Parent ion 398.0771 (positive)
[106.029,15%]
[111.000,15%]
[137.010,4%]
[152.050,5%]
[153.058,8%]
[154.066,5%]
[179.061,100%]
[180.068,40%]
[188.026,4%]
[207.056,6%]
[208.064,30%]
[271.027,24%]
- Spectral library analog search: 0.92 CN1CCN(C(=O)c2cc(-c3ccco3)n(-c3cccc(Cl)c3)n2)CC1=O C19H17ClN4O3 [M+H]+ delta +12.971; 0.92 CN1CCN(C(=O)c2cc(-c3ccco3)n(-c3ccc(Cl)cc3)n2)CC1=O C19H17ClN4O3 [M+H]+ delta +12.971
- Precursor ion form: [M+H]+
- exact_mass_neutral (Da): 397.0690
- So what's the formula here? C17H12ClN7O3
- Main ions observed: 271.027 C14H8ClN2O2+; 180.068 C12H8N2+; 179.061 C12H7N2+
- Annotation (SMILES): NC(=O)c1[nH]nnc1NC(=O)c1cc(-c2ccco2)n(-c2cccc(Cl)c2)n1
- Instrument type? Bruker timsTOF Pro 2
- Which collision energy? 60 eV
- Collision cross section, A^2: 196.8
